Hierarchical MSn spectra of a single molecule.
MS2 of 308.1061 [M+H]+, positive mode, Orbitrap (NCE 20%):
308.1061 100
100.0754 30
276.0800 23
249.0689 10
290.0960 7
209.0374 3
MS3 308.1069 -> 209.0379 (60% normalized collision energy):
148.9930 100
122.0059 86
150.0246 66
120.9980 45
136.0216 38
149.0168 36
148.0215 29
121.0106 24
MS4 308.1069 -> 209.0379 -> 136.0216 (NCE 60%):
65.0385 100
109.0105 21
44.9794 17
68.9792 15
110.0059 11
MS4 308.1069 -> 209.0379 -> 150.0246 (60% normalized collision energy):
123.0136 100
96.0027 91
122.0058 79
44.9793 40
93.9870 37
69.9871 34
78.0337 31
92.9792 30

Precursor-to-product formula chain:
C14H18N3O3S+ -(C5H9NO)-> C9H9N2O2S+ -(C2H3NO2)-> C7H6NS+
C14H18N3O3S+ -(C5H9NO)-> C9H9N2O2S+ -(C2H3O2)-> C7H6N2S+
What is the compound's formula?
C14H17N3O3S
Structural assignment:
COC(=O)c1cnc(NCCCNC(C)=O)c2ccsc12
